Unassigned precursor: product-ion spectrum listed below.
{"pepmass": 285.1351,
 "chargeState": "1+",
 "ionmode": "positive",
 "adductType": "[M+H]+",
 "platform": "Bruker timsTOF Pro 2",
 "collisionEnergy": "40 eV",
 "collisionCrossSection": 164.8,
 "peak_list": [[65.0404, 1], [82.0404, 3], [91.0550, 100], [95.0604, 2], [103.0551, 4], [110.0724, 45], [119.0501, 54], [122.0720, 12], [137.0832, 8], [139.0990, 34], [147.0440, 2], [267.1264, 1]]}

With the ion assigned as [M+H]+, the free molecule has mass 285.1351 - 1.0073 = 284.1278.
Elemental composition C15H16N4O2 (+1.8 ppm, RDBE 10), picked from 24 formulas within 10 ppm.
With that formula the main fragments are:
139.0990 C6H11N4+, loss of C9H6O2
122.0720 C6H8N3+, loss of C9H9NO2
119.0501 C8H7O+, loss of C7H10N4O
110.0724 C5H8N3+, loss of C10H9NO2
91.0550 C7H7+, loss of C8H10N4O2; benzyl/tropylium
Candidate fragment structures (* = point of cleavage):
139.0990 *N1CCC(c2nnc[nH]2)C1
122.0720 *CCC(C*)c1nnc[nH]1
119.0501 *C1Cc2ccccc2O1
91.0550 *Cc1ccccc1*
Everything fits O=C(C1Cc2ccccc2O1)N1CCC(c2nnc[nH]2)C1, a C15H16N4O2 molecule.
